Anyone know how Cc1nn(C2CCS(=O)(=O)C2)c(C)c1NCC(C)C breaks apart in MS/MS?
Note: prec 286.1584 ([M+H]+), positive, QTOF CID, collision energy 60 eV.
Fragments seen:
150.104 24, 135.092 26, 124.087 1000, 122.073 81, 121.076 34,
119.017 126, 111.079 24, 110.071 47, 109.076 52, 107.061 105,
96.070 71, 95.061 175, 94.066 30, 83.061 21, 82.066 26,
80.050 67
